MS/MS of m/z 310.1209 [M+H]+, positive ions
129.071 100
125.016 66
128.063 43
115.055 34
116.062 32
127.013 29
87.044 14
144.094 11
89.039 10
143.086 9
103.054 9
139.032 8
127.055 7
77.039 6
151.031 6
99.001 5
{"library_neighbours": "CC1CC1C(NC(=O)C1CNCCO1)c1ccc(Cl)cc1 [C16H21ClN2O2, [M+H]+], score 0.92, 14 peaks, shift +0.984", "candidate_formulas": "C9H20ClN7OS (-0.8 ppm), C16H20ClNO3 (+1.5 ppm), C14H16FN3O4 (+3.7 ppm), C14H17ClFN5 (-6.6 ppm), C14H19ClF3NO (+9.4 ppm); 40 CHNOPSFCl formulas within 10 ppm", "formula": "C16H20ClNO3", "fragments": "144.094 C11H12+, 143.086 C11H11+, 129.071 C10H9+, 128.063 C10H8+, 125.016 C7H6Cl+, 116.062 C9H8+, 115.055 C9H7+, 87.044 C4H7O2+", "smiles": "CC1CC1C(NC(=O)C1COCCO1)c1ccc(Cl)cc1", "name": "N-[(4-chlorophenyl)(2-methylcyclopropyl)methyl]-1,4-dioxane-2-carboxamide", "instrument": "Bruker timsTOF Pro 2", "collision_energy": "60 eV", "ccs": "173.0"}
